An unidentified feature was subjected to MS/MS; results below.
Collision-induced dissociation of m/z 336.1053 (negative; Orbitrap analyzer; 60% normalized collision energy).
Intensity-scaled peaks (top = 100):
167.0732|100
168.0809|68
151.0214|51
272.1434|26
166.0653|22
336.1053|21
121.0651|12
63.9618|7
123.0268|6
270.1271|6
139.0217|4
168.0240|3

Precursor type [M-H]-; M(neutral) = 336.1053 + 1.0073 = 337.1126 Da.
31 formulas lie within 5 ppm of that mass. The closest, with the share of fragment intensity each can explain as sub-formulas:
C10H17F2N7O2S -2.0 ppm, 91%
C20H19NO2S -3.2 ppm, 100%
C11H21FN5O2PS -3.5 ppm, 100%
Candidate C20H19NO2S preferred (-3.2 ppm, RDBE 12); candidates such as C11H21FN5O2PS achieve the same coverage only with more heteroatom kinds.
My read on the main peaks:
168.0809 C12H10N-, loss of C8H8O2S
168.0240 C8H8O2S-, loss of C12H10N
167.0732 C12H9N-, loss of C8H9O2S
166.0653 C12H8N-, loss of C8H10O2S
151.0214 C8H7OS-, loss of C12H11NO
139.0217 C7H7OS-, loss of C13H11NO
123.0268 C7H7S-, loss of C13H11NO2
63.9618 O2S-, loss of C20H18N
Candidate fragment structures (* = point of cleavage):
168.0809 *Nc1ccc(-c2ccccc2)cc1
168.0240 *S(=O)(=O)c1ccc(C)cc1C
167.0732 *Nc1ccc(-c2ccccc2)cc1
166.0653 *Nc1ccc(-c2ccccc2)cc1
It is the C20H19NO2S compound drawn as Cc1ccc(S(=O)(=O)Nc2ccc(-c3ccccc3)cc2)c(C)c1.
